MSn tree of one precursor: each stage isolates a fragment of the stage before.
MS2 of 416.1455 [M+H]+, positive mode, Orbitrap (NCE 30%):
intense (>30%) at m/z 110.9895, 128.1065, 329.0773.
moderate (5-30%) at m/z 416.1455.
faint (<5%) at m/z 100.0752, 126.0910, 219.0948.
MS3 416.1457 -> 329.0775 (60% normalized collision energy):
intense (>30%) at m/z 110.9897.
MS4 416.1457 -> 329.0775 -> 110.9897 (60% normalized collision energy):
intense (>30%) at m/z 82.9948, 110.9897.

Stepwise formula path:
C21H26N3O2S2+ -(C4H9NO)-> C17H17N2OS2+ -(C12H14N2S)-> C5H3OS+
{"formula": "C21H25N3O2S2", "smiles": "CCc1ccc2nc(N(CCCN3CCOCC3)C(=O)c3cccs3)sc2c1"}
